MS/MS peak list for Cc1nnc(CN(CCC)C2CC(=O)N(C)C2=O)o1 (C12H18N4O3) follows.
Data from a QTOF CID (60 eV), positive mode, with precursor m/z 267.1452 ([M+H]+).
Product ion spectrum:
84.045, 66
99.056, 29
112.040, 100
113.071, 4
141.067, 3
155.082, 3
